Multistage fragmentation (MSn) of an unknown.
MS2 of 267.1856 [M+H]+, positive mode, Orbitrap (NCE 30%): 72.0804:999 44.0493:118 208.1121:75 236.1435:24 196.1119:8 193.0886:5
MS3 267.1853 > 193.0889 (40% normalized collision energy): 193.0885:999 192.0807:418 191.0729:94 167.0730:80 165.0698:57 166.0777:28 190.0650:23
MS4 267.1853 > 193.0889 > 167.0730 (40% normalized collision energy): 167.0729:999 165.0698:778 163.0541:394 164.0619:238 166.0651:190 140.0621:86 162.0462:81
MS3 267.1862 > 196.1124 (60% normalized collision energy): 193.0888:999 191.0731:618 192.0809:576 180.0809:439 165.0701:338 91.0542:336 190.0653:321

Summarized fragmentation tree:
C18H23N2+ -(C4H12N)-> C14H11N+ -(C2H2)-> C12H9N+
C18H23N2+ -(C4H9N)-> C14H14N+
Q: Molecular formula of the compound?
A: C18H22N2
Q: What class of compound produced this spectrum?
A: Organoheterocyclic compounds > Benzazepines > Dibenzazepines
Q: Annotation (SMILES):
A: CNCCCN1c2ccccc2CCc2ccccc21
Q: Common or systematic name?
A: desipramine
